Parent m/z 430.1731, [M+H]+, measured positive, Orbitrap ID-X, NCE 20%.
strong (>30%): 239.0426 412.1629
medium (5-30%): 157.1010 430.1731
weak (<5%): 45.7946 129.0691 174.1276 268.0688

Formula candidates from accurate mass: C15H26F3N5O4S (+0.1 ppm), C23H22F3N3O2 (-1.4 ppm), C19H29FN3O3PS (+1.6 ppm), C16H28FNO11 (+2.8 ppm), C12H27N7O8S (+3.8 ppm); 76 CHNOPSFCl formulas within 5 ppm
Suggest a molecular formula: C23H22F3N3O2
Determine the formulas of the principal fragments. 412.1629 C23H21F3N3O+; 239.0426 C11H6F3N2O+; 174.1276 C12H16N+; 157.1010 C12H13+
Give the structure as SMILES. O=C(c1ccc(-n2ccc(C(F)(F)F)n2)cc1)N1CCC(C(O)c2ccccc2)CC1
